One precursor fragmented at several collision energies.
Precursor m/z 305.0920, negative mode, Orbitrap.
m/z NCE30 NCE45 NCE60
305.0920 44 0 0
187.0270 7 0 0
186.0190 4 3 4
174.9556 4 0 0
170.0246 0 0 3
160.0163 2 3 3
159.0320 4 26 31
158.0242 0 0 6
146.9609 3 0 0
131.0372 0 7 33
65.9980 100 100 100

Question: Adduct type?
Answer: [M-H]-
Question: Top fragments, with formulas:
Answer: 159.0320 C9H5NO2-; 131.0372 C8H5NO-
Question: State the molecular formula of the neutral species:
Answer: C18H14N2O3
Question: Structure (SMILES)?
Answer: N#CC(=Cc1ccc(O)c(O)c1)C(=O)N1CCc2ccccc21
Question: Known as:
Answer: Tyrphostin AG 528
